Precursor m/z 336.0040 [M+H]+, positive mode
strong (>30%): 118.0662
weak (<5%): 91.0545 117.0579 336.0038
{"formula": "C15H11BrFNO2", "smiles": "O=C(OC1CCc2cccnc21)c1ccc(F)cc1Br", "instrument": "Bruker timsTOF Pro 2", "collision_energy": "20 eV", "ccs": "163.2"}
